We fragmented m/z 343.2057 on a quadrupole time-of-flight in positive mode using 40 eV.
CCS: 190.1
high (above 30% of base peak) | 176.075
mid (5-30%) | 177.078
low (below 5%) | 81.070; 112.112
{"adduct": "[M+H]+", "formula": "C17H30N2O3S", "smiles": "CC(NC(=O)CN1CCS(=O)(=O)C(C)(C)C1)C1CC2CCC1C2", "name": "N-(1-{bicyclo[2.2.1]heptan-2-yl}ethyl)-2-(2,2-dimethyl-1,1-dioxo-1lambda6-thiomorpholin-4-yl)acetamide"}
